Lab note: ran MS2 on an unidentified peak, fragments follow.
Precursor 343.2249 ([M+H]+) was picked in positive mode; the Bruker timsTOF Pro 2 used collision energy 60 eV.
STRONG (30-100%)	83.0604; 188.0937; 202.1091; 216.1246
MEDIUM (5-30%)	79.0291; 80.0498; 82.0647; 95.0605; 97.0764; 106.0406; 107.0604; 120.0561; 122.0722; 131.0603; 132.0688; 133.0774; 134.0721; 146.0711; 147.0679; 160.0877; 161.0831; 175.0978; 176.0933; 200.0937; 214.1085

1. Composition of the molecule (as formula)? C18H26N6O
2. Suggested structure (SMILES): c1cn(-c2ccc(N3CCCN(C(=O)C(C)(C)C)CC3)nn2)nc1C
